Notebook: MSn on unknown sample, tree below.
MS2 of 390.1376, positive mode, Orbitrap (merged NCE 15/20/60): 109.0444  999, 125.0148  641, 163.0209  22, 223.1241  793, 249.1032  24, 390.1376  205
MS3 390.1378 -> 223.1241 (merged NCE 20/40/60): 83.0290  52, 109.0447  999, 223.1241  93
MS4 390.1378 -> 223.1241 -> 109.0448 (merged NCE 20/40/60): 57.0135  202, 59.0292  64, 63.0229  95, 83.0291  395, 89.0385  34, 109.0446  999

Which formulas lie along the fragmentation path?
C20H22ClFN3O2+ -(C8H6ClNO)-> C12H16FN2O+ -(C5H10N2O)-> C7H6F+
State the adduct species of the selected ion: [M+H]+
Formula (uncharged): C20H21ClFN3O2
Structure, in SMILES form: O=C(NCc1ccc(Cl)cc1)NCC1CC(=O)N(Cc2ccc(F)cc2)C1
